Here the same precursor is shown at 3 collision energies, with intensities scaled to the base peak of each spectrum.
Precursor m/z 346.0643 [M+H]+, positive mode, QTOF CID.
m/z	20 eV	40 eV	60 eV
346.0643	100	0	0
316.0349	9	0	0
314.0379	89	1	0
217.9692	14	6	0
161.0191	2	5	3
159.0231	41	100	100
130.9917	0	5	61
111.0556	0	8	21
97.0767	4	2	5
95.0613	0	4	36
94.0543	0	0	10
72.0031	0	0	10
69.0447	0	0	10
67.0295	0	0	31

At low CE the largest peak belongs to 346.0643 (C11H16N5O4S2+); by high CE, 159.0231 (C5H7N2O2S+) is largest.
{"formula": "C11H15N5O4S2", "smiles": "c1(S(=O)(=O)Nc2nnc(CCC(=O)OC)s2)cnn(CC)c1"}
